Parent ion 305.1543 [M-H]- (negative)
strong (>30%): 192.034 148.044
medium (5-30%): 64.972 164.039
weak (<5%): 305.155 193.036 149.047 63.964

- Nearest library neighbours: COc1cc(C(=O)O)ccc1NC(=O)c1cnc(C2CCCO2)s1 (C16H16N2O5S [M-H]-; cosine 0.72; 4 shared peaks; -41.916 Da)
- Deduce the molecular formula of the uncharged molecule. C13H26N2O4S
- Annotated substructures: carboxylic acid, sulfonamide
- Tentative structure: C(C)(CC)C(NS(=O)(=O)N(C)C1CCCCC1)C(=O)O
- Compound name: (2S,3S)-2-{[cyclohexyl(methyl)sulfamoyl]amino}-3-methylpentanoic acid
- Which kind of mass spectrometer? Bruker timsTOF Pro 2
- CE: 20 eV
- Collision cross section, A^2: 170.5
